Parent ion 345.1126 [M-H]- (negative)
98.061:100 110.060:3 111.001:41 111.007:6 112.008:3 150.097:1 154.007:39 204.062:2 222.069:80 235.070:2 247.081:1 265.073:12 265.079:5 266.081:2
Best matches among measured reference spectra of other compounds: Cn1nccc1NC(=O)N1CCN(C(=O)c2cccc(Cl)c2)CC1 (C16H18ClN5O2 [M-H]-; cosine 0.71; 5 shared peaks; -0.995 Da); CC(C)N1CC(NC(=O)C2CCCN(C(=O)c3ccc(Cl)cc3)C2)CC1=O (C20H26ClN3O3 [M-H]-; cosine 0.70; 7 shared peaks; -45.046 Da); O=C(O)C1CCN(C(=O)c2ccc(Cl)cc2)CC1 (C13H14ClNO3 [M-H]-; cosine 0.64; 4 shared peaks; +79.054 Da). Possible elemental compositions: C17H19ClN4O2 (+0.6 ppm), C13H28FO3PS2 (-0.8 ppm), C15H23O7P (+5.0 ppm), C19H19FO5 (-5.1 ppm), C10H21F3N6S2 (-6.5 ppm); 88 CHNOPSFCl formulas within 10 ppm. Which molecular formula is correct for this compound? C17H19ClN4O2. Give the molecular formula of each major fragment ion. 265.073 C14H9N4O2-, 222.069 C12H13ClNO-, 154.007 C7H5ClNO-, 111.001 C6H4Cl-, 110.060 C6H8NO-, 98.061 C5H8NO-. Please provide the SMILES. O=C(NCc1ncc[nH]1)C1CCCN(C(=O)c2ccc(Cl)cc2)C1. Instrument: Bruker timsTOF Pro 2. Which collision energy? 40 eV. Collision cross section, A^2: 182.1.
